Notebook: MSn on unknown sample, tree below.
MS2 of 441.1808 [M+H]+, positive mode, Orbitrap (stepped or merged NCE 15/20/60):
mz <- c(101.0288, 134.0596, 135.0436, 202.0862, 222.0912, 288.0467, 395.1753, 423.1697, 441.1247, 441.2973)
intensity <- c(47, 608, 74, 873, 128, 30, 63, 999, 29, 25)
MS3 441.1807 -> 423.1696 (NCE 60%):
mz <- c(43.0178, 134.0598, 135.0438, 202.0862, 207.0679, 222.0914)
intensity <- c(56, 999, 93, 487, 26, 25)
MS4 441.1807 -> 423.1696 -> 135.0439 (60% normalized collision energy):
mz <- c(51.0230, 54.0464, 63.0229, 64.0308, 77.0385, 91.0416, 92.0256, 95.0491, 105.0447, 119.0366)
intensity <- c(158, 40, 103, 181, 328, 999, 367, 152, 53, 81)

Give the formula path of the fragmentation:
C27H25N2O4+ -(H2O)-> C27H23N2O3+ -(C19H16N2O)-> C8H7O2+
Write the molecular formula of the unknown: C27H24N2O4
Enter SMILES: COc1ccc(-c2nc(CN3C(=O)C(O)(c4ccc(C)cc4)c4ccccc43)c(C)o2)cc1
